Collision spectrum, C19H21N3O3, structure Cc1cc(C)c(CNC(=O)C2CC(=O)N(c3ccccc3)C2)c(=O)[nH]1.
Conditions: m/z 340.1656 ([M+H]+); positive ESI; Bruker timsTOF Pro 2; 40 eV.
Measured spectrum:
Small peaks (0-5%): m/z 93.0578 [C6H7N+],106.0654 [C7H8N+]
Mid-size peaks (5-30%): m/z 108.0812 [C7H10N+],124.0764 [C7H10NO+]
Big peaks (30-100%): m/z 136.0764 [C8H10NO+]
CCS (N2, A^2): 176.6
